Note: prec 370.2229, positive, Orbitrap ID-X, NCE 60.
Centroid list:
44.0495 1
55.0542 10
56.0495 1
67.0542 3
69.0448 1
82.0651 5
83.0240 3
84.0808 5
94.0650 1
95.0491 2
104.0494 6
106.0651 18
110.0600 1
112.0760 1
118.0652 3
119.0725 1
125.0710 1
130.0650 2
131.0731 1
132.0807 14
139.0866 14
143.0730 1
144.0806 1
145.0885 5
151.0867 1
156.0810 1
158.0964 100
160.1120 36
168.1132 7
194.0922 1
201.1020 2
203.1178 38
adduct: [M+H]+
neutral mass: 369.2165
precursor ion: C20H28N5O2+
fragments: 203.1178 C12H15N2O+, 160.1120 C11H14N+, 158.0964 C11H12N+
diagnostic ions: 84.0808 = tetrahydropyridinium (piperidine type)
formula: C20H27N5O2
rdbe: 10
groups: aniline nitrogen; urea; benzene ring; piperidine; pyrrolidine
smiles: Cc1noc(C2CCCN(C(=O)NCC3CCN(c4ccccc4)C3)C2)n1
